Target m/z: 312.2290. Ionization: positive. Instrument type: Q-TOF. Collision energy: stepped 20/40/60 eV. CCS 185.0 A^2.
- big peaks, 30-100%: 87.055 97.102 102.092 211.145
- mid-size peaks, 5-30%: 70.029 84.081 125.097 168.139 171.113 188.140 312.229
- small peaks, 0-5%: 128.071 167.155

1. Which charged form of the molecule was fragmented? [M+H]+
2. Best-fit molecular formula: C16H29N3O3
3. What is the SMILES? CC1CN(C(=O)NCCNC(=O)CC2CCCCC2)CCO1
